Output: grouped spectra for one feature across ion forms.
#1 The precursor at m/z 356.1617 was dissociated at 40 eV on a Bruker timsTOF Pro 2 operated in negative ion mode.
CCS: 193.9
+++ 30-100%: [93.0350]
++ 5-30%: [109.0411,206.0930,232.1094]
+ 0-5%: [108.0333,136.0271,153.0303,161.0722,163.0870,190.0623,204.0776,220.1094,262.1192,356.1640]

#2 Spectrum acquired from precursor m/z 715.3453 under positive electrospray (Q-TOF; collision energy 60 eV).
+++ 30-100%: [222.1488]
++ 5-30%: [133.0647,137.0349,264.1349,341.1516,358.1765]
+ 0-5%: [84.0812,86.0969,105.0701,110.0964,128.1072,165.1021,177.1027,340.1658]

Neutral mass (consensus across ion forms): 357.1690 from 356.1617 as [M-H]-, 357.1690 from 715.3453 as [2M+H]+
FORMULA	C19H23N3O4
FRAGMENTS	from the [2M+H]+ precursor, 358.1765 C19H24N3O4+; 264.1349 C13H18N3O3+; 222.1488 C13H20NO2+; 137.0349 C6H5N2O2+; 133.0647 C9H9O+
SMILES	NC(=O)c1c[nH]c(C(=O)N2CC(COc3ccccc3)OC(C)(C)C2)c1
NAME	5-[2,2-dimethyl-6-(phenoxymethyl)morpholine-4-carbonyl]-1H-pyrrole-3-carboxamide
